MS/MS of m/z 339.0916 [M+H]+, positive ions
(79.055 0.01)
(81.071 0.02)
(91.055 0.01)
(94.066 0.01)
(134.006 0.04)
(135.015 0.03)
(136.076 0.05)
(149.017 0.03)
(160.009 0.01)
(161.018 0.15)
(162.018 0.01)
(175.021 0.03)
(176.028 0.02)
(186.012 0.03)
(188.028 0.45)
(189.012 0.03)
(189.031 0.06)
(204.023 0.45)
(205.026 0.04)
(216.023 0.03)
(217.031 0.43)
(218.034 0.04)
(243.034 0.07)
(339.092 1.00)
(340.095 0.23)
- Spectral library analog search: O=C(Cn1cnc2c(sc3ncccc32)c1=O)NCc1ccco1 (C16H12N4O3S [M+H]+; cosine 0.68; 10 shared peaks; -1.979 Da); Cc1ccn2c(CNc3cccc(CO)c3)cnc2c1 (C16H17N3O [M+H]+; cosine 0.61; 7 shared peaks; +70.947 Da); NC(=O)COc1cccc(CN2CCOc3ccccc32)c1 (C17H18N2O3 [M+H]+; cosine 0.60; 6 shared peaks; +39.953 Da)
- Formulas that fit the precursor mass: C17H14N4O2S (+1.7 ppm), C9H18N6O4S2 (+3.6 ppm), C13H20ClFN2O3S (-7.1 ppm), C8H17F3N4O5S (-8.4 ppm); 105 CHNOPSFCl formulas within 10 ppm
- Top-ranked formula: C17H14N4O2S
- Fragmentation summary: 204.023 C9H6N3OS+, 188.028 C9H6N3S+, 136.076 C8H10NO+
- Suggested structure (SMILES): O=c1c2sc3ncccc3c2ncn1Cc1noc2c1CCCC2
- Instrument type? Bruker timsTOF Pro 2
- Which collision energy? 20/40/60 eV combined
- Collision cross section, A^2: 185.2
